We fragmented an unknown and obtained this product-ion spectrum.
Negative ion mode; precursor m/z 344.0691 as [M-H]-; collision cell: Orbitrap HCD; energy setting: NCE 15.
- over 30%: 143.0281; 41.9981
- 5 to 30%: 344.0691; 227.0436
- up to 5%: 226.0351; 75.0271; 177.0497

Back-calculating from [M-H]-, 344.0691 + 1.0073 yields a neutral mass of 345.0764 Da.
47 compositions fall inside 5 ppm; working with C14H14F3N3O2S (+1.4 ppm; RDBE 8).
Assign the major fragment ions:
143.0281 C5H7N2OS-, loss of C9H6F3NO
41.9981 CNO-, loss of C13H13F3N2OS; cyanate
Fragment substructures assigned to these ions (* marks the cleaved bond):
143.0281 *c1nnc(SCCC)o1
Candidate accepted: CCCSc1nnc(CNC(=O)c2cccc(C(F)(F)F)c2)o1, C14H14F3N3O2S.
